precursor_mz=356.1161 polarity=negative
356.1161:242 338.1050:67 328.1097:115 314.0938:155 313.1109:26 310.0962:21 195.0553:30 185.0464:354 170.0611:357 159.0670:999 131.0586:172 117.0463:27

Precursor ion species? [M-H]-. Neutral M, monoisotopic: 357.1226. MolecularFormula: C20H15N5O2. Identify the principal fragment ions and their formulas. 338.1050 C20H12N5O-; 185.0464 C9H5N4O-; 170.0611 C11H8NO-; 159.0670 C8H7N4-. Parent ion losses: H2O (water) to 338.1050. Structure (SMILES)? O=C(Nc1ccc(-c2nnc[nH]2)cc1)c1ccc(-c2ccccc2)[nH]c1=O. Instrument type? Bruker timsTOF Pro 2. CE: 40 eV. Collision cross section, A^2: 190.8.
